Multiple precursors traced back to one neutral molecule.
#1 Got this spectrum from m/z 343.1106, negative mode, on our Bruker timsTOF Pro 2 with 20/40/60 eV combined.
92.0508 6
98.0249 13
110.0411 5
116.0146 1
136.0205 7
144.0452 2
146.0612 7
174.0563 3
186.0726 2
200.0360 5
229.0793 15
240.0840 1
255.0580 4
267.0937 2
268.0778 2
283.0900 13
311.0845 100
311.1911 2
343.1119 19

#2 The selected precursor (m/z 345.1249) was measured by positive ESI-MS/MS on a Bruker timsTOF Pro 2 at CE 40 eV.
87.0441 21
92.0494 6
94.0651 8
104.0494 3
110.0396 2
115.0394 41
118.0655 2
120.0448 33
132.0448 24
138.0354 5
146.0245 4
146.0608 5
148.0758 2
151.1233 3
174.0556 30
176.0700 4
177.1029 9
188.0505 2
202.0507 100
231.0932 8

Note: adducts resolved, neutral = 344.1179 from 343.1106 as [M-H]-; 344.1176 from 345.1249 as [M+H]+.
- Anyone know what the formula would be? C18H17FN2O4
- Write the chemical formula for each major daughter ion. from the [M+H]+ precursor, 231.0932 C13H12FN2O+, 132.0448 C8H6NO+, 120.0448 C7H6NO+, 115.0394 C5H7O3+, 87.0441 C4H7O2+
- Structure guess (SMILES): COC(=O)CCC(=O)Nc1cccc(C(=O)Nc2cccc(F)c2)c1
